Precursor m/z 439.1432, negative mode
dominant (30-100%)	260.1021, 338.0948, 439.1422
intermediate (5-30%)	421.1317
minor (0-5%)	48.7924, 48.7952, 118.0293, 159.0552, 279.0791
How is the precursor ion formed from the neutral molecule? [M-H]-. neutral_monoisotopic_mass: 440.1518. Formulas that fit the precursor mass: C28H19F3N2 (+1.0 ppm), C22H24N4O4S (-3.1 ppm), C10H21F5N10O2S (+3.4 ppm), C13H27ClF2N4O8 (+4.4 ppm), C15H24N10O2S2 (-4.6 ppm); 119 CHNOPSFCl formulas within 5 ppm. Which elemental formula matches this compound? C22H24N4O4S. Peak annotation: 421.1317 C22H21N4O3S-. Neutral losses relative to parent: H2O (water) to 421.1317. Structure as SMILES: COCCNC(=O)c1c(NC(=O)c2cc(-c3ccccc3O)n[nH]2)sc2c1CCCC2. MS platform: Orbitrap ID-X. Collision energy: 20% (normalized).
